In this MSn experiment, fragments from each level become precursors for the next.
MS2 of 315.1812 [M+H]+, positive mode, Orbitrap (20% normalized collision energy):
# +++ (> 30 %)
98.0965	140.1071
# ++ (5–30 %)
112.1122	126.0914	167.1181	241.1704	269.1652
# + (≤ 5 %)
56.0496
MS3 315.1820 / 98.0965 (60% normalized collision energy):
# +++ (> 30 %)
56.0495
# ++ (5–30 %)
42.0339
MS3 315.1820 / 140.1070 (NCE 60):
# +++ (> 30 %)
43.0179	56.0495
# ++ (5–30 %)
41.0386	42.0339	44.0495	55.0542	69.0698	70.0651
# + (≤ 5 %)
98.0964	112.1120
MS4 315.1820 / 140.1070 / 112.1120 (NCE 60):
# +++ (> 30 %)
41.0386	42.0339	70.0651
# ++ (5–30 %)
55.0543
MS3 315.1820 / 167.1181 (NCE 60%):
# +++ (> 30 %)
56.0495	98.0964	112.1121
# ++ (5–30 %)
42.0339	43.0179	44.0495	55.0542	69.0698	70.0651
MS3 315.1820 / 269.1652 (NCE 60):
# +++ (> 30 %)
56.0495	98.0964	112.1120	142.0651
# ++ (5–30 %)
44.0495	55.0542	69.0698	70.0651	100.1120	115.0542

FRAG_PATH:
C17H23N4O2+, minus C11H11N3O2 gives C6H12N+
C17H23N4O2+, minus C9H9N3O gives C8H14NO+, minus CO gives C7H14N+
C17H23N4O2+, minus H2N2O gives C17H21N2O+
{"formula": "C17H22N4O2", "smiles": "CC1CCN(C(=O)Cn2cc(C(O)c3ccccc3)nn2)CC1"}
